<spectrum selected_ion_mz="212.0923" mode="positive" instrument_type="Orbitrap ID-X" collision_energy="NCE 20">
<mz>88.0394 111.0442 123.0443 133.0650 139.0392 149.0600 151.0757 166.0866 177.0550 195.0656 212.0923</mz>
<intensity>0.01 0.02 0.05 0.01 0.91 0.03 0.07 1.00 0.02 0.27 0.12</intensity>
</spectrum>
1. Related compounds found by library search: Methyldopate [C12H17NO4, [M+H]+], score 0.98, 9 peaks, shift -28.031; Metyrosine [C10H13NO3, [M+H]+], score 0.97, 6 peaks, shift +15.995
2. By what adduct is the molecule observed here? [M+H]+
3. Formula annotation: C10H13NO4
4. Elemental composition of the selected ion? C10H14NO4+
5. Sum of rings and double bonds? 5
6. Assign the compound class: Phenylpropanoids and polyketides > Phenylpropanoic acids
7. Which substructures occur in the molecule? carboxylic acid; phenol; primary amine; benzene ring
8. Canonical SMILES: CC(N)(Cc1ccc(O)c(O)c1)C(=O)O
9. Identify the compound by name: methyldopa
